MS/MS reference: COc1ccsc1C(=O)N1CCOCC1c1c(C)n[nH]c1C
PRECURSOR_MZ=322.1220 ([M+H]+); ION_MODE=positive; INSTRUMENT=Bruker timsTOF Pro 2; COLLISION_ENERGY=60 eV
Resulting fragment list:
68.980:0.04 = C3HS+; 69.987:0.05 = C3H2S+; 82.995:0.03 = C4H3S+; 85.011:0.06 = C4H5S+; 97.076:0.02 = C5H9N2+;
97.982:0.14; 110.990:0.05 = C5H3OS+; 113.006:0.04 = C5H5OS+; 124.993:0.08 = C5H3NOS+; 125.978:0.71;
139.086:0.02 = C7H11N2O+; 140.017:0.03 = C6H6NOS+; 141.001:1.00 = C6H5O2S+; 142.997:0.06; 169.020:0.07 = C7H7NO2S+
Ion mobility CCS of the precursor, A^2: 174.4
